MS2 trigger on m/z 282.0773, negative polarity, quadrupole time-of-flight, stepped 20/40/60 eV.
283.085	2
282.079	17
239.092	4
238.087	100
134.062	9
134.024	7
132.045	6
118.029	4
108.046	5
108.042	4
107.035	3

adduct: [M-H]-
formula: C16H13NO4
fragments: 238.087 C15H12NO2-; 134.062 C8H8NO-; 134.024 C7H4NO2-; 132.045 C8H6NO-; 118.029 C7H4NO-; 108.046 C6H6NO-
smiles: O=C(O)c1cccc(C(=O)N2CCOc3ccccc32)c1
